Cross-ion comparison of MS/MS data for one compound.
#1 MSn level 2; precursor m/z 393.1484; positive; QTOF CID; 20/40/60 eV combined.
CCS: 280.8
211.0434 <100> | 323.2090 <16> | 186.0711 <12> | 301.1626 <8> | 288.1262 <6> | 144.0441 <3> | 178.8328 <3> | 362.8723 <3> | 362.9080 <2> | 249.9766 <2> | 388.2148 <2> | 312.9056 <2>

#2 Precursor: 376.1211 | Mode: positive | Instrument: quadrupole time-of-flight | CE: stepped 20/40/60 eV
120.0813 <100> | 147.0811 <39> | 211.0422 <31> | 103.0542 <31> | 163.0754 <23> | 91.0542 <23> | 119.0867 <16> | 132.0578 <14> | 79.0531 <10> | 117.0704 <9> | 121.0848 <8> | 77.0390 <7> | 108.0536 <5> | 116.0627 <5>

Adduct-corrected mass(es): 375.1146 from 393.1484 as [M+NH4]+, 375.1138 from 376.1211 as [M+H]+.
Formula: C19H21NO5S
Fragments: from the [M+NH4]+ precursor, 211.0434 C10H11O3S+
Smiles: CC1(C)Cc2cc(S(=O)(=O)NC(Cc3ccccc3)C(=O)O)ccc2O1
